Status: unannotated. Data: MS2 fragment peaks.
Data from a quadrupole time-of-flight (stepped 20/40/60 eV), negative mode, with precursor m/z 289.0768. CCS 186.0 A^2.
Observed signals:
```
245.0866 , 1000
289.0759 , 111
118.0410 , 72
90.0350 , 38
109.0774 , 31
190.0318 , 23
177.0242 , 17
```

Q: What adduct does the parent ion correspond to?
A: [M-H]-
Q: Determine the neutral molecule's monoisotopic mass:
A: 290.0837
Q: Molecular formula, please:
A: C13H14N4O2S
Q: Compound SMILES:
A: O=C(O)C1CCCN(c2nnc(-c3ccccn3)s2)C1
